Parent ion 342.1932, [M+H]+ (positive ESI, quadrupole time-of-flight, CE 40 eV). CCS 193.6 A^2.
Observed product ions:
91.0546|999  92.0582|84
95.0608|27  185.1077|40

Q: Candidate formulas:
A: C18H23N5O2 (+2.2 ppm), C14H29ClFN3O3 (-6.5 ppm), C16H33Cl2NO2 (-8.5 ppm); 32 CHNOPSFCl formulas within 10 ppm
Q: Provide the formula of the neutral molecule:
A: C18H23N5O2
Q: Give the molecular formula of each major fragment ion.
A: 185.1077 C12H13N2+, 91.0546 C7H7+
Q: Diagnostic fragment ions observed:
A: 91.0546 = benzyl/tropylium
Q: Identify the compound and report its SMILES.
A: CCN1CN(C(=O)NC(C)c2cnn(Cc3ccccc3)c2)CC1=O
